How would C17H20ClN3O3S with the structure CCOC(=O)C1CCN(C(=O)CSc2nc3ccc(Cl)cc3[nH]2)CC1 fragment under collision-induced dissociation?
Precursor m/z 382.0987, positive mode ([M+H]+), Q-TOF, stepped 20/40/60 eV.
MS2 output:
(82.0658,12)[C5H8N+] (84.0813,8)[C5H10N+]
(112.0762,19)[C6H10NO+] (142.0868,4)[C7H12NO2+]
(153.0218,46)[C7H6ClN2+] (155.9672,4)
(158.1180,98)[C8H16NO2+] (170.1182,5)[C9H16NO2+]
(182.9783,14)[C7H4ClN2S+] (196.9939,80)[C8H6ClN2S+]
(224.9889,100)[C9H6ClN2OS+] (382.0991,28)[C17H21ClN3O3S+]
